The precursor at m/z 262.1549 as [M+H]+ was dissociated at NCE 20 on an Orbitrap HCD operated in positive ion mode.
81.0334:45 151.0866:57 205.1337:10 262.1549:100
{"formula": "C14H19N3O2", "fragments": "151.0866 C8H11N2O+; 81.0334 C5H5O+", "rdbe": "7", "smiles": "CCn1nc(C)c(C(=O)N(C)Cc2ccoc2)c1C"}
